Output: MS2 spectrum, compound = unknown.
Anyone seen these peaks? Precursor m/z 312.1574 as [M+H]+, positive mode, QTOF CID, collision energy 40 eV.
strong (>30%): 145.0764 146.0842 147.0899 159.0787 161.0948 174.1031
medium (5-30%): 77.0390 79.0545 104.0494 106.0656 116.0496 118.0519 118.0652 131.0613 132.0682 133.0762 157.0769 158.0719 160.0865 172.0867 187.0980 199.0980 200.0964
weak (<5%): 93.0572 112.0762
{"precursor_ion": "C15H18N7O+", "formula": "C15H17N7O", "smiles": "Cc1ccc(NCc2noc(C3CC3)n2)cc1-n1nnnc1C"}
